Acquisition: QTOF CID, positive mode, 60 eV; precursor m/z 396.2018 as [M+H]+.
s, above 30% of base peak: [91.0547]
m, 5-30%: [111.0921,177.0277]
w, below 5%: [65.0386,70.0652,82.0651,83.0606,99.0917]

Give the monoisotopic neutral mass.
395.1933
Formulas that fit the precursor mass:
C19H24F3N5O (+3.1 ppm), C20H33Cl2F2N (-3.3 ppm), C12H27FN9O3P (-3.4 ppm), C19H29F4NOS (+9.9 ppm); 65 CHNOPSFCl formulas within 10 ppm
Determine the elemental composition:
C19H24F3N5O
Mass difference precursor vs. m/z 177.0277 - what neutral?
C13H21N3
Substructure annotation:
amide, tertiary amine, benzene ring, piperazine, pyrazole, trifluoromethyl
Structure, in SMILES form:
CN1CCN(Cc2ccccc2)C(CNC(=O)c2cc(C(F)(F)F)nn2C)C1
